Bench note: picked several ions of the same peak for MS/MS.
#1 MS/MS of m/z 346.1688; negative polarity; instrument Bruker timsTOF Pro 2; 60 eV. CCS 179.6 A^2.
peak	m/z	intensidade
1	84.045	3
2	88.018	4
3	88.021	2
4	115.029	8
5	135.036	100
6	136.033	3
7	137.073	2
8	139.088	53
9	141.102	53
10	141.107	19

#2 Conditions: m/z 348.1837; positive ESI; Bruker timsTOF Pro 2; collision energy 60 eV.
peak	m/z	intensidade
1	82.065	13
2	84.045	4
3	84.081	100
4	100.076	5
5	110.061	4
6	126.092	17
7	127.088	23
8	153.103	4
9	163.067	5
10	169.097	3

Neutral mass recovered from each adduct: 347.1761 from 346.1688 as [M-H]-; 347.1764 from 348.1837 as [M+H]+.
FORMULA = C17H22FN5O2
FRAGMENTS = from the [M-H]- precursor, 141.102 C7H13N2O-, 139.088 C7H11N2O-, 135.036 C7H4FN2-, 115.029 C7H3N2-, 88.018 C6H2N-
SMILES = CC(=O)NC1CCCN(C(=O)NCCNc2cccc(F)c2C#N)C1
NAME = N-{2-[(2-cyano-3-fluorophenyl)amino]ethyl}-3-acetamidopiperidine-1-carboxamide
